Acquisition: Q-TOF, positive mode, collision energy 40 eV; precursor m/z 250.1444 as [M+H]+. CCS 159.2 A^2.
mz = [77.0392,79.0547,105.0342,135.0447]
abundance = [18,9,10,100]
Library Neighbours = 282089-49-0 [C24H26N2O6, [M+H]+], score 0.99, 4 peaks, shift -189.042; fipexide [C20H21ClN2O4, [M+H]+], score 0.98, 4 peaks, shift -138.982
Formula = C14H19NO3
Precursor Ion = C14H20NO3+
Fragments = 135.0447 C8H7O2+, 105.0342 C7H5O+, 79.0547 C6H7+, 77.0392 C6H5+
Diagnostic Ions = 77.0392 = phenyl
Smiles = OC1CCC(NCc2cccc3c2OCO3)CC1
